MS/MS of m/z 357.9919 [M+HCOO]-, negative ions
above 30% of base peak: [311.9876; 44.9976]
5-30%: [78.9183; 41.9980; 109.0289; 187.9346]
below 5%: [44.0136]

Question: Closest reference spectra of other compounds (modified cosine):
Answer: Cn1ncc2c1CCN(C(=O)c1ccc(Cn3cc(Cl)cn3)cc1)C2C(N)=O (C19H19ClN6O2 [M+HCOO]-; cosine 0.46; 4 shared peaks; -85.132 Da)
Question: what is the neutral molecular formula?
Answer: C12H12BrNO4
Question: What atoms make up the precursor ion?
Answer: C13H13BrNO6-
Question: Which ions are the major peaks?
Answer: 311.9876 C12H11BrNO4-; 187.9346 C5H3BrNO2-; 109.0289 C6H5O2-; 78.9183 Br-; 41.9980 CNO-
Question: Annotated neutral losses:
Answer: CH2O2 (formic acid from the adduct) to 311.9876
Question: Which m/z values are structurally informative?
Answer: 78.9183 = bromide; 41.9980 = cyanate
Question: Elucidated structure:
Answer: c1cc(Br)oc1C(=O)NCCC(O)c1ccco1
Question: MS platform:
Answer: Orbitrap ID-X
Question: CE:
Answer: merged NCE 15/20/60
